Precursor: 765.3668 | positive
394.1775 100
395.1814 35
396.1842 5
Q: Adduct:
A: [2M+Na]+
Q: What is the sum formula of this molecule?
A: C25H25NO2
Q: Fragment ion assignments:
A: 394.1775 C25H25NNaO2+
Q: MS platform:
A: Bruker timsTOF Pro 2
Q: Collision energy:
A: 60 eV
Q: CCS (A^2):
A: 280.3
